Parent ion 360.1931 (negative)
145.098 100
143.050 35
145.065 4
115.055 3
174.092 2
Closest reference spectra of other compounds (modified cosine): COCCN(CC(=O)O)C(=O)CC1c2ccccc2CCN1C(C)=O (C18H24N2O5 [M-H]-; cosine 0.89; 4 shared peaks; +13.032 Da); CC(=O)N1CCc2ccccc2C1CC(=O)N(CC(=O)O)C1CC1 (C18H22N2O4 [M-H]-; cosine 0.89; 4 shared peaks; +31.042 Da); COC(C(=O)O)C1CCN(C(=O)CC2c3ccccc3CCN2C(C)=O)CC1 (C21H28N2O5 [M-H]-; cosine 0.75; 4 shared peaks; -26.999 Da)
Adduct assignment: [M-H]-
Possible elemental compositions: C11H29ClFN7O3 (-0.2 ppm), C19H27N3O4 (+0.6 ppm), C18H32ClNO4 (-4.5 ppm), C17H24FN7O (-6.3 ppm), C22H29ClFN (+8.6 ppm); 36 CHNOPSFCl formulas within 10 ppm
What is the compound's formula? C19H27N3O4
What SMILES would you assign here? CC(=O)N1CCc2ccccc2C1CC(=O)N(CCN(C)C)CC(=O)O
MS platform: Bruker timsTOF Pro 2
Which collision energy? 40 eV
CCS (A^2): 190.0
